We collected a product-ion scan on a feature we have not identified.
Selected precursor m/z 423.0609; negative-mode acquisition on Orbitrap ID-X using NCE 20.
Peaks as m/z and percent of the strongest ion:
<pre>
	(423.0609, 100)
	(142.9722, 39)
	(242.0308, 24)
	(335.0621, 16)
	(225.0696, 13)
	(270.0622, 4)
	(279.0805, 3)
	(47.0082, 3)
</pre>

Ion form [M-H]-; neutral M computed as 423.0609 + 1.0073 = 424.0682.
formula_candidates=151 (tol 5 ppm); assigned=C19H21ClN2O3S2; error=-0.1 ppm; rdbe=10
Formulas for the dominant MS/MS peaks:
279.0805 C13H15N2O3S-, loss of C6H5ClS
225.0696 C10H13N2O2S-, loss of C9H7ClOS
142.9722 C6H4ClS-, loss of C13H16N2O3S
Structure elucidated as CC(Sc1ccc(Cl)cc1)C(=O)Nc1ccc(S(=O)(=O)N2CCCC2)cc1; its formula is C19H21ClN2O3S2.
